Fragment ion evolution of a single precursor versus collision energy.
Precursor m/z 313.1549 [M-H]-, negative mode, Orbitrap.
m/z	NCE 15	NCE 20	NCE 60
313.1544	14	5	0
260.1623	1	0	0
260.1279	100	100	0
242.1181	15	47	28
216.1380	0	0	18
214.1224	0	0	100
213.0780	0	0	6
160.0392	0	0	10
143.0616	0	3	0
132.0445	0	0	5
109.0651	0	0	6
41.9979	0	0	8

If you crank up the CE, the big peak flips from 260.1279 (C15H18NO3-) to 214.1224 (C14H16NO-).
Question: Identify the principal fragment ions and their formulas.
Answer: 260.1279 C15H18NO3-, 242.1181 C15H16NO2-, 216.1380 C14H18NO-, 214.1224 C14H16NO-
Question: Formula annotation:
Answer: C18H22N2O3
Question: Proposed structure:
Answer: C1CCCC(C(=O)O)C1C(=O)N(CCC#N)Cc1ccccc1
Question: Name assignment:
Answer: 2-{[benzyl(2-cyanoethyl)amino]carbonyl}cyclohexanecarboxylic acid
